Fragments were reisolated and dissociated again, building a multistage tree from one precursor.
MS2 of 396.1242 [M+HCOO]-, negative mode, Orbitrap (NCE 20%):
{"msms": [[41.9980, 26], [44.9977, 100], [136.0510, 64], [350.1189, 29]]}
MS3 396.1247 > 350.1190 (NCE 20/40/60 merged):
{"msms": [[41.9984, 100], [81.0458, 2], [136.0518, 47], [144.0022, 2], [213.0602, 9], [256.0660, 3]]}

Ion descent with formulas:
C17H20ClFN5O3- -(CH2O2)-> C16H18ClFN5O-
formula: C16H19ClFN5O
smiles: Cc1cc(CNC(=O)N2CCN(c3ccc(F)cc3Cl)CC2)n[nH]1
